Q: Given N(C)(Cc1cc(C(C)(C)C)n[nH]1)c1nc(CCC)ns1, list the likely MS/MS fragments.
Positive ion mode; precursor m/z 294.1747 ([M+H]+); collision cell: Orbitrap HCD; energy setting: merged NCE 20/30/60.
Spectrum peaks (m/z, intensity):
mz <- c(294.1755, 158.0749, 155.1180, 137.1074, 122.0838, 117.0480, 107.0603, 89.0166, 70.0649)
intensity <- c(0.68, 0.64, 0.18, 1.00, 0.44, 0.05, 0.02, 0.04, 0.03)
ann <- c("C14H24N5S+", "C6H12N3S+", NA, "C8H13N2+", "C7H10N2+", NA, "C6H7N2+", NA, NA)
